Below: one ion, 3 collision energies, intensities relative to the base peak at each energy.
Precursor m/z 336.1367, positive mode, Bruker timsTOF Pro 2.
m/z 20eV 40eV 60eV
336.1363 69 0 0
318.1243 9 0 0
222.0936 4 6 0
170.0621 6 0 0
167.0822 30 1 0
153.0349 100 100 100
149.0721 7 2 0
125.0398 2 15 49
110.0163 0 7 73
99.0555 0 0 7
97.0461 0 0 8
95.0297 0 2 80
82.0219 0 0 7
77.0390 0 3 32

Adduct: [M+H]+
Formula: C16H18FN3O4
Smiles: COc1cccc(C(=O)NC2COCC2Oc2cnn(C)c2)c1F
